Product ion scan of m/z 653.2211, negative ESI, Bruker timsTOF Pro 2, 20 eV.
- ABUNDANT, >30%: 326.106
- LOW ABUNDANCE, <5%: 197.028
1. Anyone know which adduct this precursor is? [2M-H]-
2. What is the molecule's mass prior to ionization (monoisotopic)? 327.1140
3. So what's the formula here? C15H21NO5S
4. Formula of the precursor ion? C30H41N2O10S2-
5. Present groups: carboxylic acid, sulfonamide, benzene ring
6. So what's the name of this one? 2-[N-(butan-2-yl)-2-methyl-2,3-dihydro-1-benzofuran-5-sulfonamido]acetic acid
7. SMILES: CCC(C)N(CC(=O)O)S(=O)(=O)c1ccc2c(c1)CC(C)O2
